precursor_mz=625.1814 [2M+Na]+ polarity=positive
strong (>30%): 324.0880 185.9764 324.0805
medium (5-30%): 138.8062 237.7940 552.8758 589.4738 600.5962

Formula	C14H17F2NO2S
Precursor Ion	C28H34F4N2NaO4S2+
Instrument	Bruker timsTOF Pro 2
Collision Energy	40 eV
Ccs	222.4
